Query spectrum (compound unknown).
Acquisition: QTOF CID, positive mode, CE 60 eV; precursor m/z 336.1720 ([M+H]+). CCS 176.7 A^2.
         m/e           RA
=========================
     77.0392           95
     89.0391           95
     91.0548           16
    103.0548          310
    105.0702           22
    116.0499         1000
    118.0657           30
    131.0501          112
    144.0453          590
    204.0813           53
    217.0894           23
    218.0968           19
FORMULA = C20H21N3O2
SMILES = CN(C)C(=O)c1cccc(CCNC(=O)c2ccc3cc[nH]c3c2)c1
